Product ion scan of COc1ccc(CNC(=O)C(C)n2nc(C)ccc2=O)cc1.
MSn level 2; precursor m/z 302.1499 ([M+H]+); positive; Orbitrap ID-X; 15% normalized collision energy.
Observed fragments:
121.0648;0.567
137.0711;0.190
165.0660;1.000
224.1267;0.022
